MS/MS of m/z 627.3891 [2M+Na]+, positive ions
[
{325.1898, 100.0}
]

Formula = C18H26N2O2
Precursor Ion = C36H52N4NaO4+
Instrument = Bruker timsTOF Pro 2
Collision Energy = 20 eV
Ccs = 251.5
